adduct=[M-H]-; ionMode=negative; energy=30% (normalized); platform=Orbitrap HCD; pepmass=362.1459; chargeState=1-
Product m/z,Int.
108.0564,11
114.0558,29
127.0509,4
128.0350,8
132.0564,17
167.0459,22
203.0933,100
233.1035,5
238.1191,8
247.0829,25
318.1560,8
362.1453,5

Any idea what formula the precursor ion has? C16H20N5O5-
Fragment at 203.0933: C10H11N4O-
Based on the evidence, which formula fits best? C16H21N5O5
Count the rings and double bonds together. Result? 9
Structure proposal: O=C1CCC(C(=O)NC(Cc2cnc[nH]2)C(=O)N2CCCC2C(=O)O)N1
Record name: Pglu-his-pro
